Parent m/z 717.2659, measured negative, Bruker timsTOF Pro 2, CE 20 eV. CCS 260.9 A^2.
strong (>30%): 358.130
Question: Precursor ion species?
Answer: [2M-H]-
Question: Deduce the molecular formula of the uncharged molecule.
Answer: C19H21NO6
Question: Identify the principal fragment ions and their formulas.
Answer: 358.130 C19H20NO6-
